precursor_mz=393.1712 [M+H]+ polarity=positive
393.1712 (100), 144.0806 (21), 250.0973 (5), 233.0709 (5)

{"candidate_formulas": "C25H20N4O (+0.5 ppm), C16H29ClN4O3S (-2.5 ppm), C15H26F5N2O2P (-3.3 ppm), C18H17FN10 (+4.5 ppm); 63 CHNOPSFCl formulas within 5 ppm", "formula": "C25H20N4O", "smiles": "O=C(NCCc1c[nH]c2ccccc12)c1cc(-c2cccnc2)nc2ccccc12", "instrument": "Orbitrap ID-X", "collision_energy": "20% (normalized)"}
